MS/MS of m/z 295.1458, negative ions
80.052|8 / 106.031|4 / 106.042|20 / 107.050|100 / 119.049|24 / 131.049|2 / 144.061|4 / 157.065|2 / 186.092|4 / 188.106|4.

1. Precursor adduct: [M-H]-
2. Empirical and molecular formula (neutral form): C18H20N2O2
3. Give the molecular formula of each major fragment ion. 119.049 C8H7O-, 107.050 C7H7O-, 106.042 C7H6O-
4. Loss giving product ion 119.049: C10H12N2O
5. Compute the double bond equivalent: 10
6. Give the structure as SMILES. Cc1[nH]ccc1C(=O)N1CCC2(CCc3ccccc3O2)C1
7. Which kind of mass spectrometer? Bruker timsTOF Pro 2
8. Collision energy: 60 eV
9. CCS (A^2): 175.4
